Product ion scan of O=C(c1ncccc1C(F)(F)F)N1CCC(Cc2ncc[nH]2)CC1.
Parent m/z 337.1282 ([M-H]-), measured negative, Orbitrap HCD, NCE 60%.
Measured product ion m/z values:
41.9981:100[CNO-] 146.0217:25[C6H3F3N-] 126.0155:17[C6H2F2N-] 67.0295:12[C3H3N2-] 106.0092:10[C6HFN-]
